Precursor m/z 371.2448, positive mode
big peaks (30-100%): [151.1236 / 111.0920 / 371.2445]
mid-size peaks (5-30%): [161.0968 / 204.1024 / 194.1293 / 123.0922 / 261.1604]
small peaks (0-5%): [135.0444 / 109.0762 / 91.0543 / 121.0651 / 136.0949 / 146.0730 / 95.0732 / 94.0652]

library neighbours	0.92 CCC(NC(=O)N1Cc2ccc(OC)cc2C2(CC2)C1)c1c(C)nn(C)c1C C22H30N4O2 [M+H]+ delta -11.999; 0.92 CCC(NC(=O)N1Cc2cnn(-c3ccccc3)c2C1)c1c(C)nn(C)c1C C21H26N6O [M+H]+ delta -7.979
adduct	[M+H]+
formula	C21H30N4O2
diagnostic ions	91.0543 = benzyl/tropylium
smiles	CCC(NC(=O)N1CCC(c2ccc(OC)cc2)C1)c1c(C)nn(C)c1C
instrument	Bruker timsTOF Pro 2
collision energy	20/40/60 eV combined
ccs	183.2
